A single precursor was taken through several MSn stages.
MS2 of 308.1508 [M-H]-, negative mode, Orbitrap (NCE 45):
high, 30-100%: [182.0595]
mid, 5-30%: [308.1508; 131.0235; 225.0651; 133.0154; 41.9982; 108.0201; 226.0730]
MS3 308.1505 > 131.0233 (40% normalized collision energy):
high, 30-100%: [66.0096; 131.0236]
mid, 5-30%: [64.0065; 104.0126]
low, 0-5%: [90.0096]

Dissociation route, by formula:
C17H18N5O- -(C12H17O)-> C5HN5-
{"formula": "C17H19N5O", "smiles": "c1ccc(Oc2nc(NC3CCCCC3)c3[nH]cnc3n2)cc1"}
